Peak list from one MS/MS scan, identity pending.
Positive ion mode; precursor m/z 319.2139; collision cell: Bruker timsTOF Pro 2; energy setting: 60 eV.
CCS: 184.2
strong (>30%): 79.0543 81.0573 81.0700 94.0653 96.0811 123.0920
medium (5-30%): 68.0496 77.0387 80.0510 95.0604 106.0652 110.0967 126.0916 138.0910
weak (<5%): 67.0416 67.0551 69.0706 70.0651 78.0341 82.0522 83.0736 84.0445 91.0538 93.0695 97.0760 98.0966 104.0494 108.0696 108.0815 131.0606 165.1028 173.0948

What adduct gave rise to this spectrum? [M+H]+. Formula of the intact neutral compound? C17H26N4O2. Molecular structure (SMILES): Cc1nc(C2(NCc3ncc(C(C)(C)C)o3)CCCCC2)no1.
